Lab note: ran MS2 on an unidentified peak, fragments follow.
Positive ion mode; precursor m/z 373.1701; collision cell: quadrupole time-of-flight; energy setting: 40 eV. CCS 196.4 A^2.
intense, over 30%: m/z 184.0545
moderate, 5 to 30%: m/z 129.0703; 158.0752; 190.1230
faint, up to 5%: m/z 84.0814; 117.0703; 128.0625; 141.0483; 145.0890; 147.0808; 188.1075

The [M+H]+ assignment implies a neutral mass of 373.1701 - 1.0073 = 372.1628 Da.
Mass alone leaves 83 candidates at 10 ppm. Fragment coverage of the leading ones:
C12H24N10S2 +0.4 ppm, 100%
C16H25FN4O3S -0.9 ppm, 100%
C19H24N4O2S +2.2 ppm, 100%
C11H20N10O5 +2.7 ppm, 100%
C14H25ClN8S +4.5 ppm, 100%
C19H24N4O2S and C12H24N10S2 tie on the fragments. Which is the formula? C19H24N4O2S (+2.2 ppm, RDBE 10).
Assign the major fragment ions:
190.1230 C12H16NO+, loss of C7H9N3OS
184.0545 C7H10N3OS+, loss of C12H15NO
158.0752 C6H12N3S+, loss of C13H13NO2
129.0703 C10H9+, loss of C9H16N4O2S
Annotation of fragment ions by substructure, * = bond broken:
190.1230 *N1CCOC2(CCc3ccccc32)C1
184.0545 *C(=O)Nc1nnc(CCCC)s1
158.0752 *Nc1nnc(CCCC)s1
129.0703 *CC1(*)CCc2ccccc21
Everything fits CCCCc1nnc(NC(=O)N2CCOC3(CCc4ccccc43)C2)s1, a C19H24N4O2S molecule.
